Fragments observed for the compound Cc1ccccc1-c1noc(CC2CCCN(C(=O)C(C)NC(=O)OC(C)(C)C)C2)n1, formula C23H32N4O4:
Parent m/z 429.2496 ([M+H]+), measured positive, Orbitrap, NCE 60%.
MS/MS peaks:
strong (>30%): 126.0909 [C7H12NO+]
medium (5-30%): 44.0493 [C2H6N+] 83.0488 [C5H7O+]
weak (<5%): 108.0804 [C7H10N+] 109.0644 [C7H9O+] 258.1601 [C15H20N3O+]
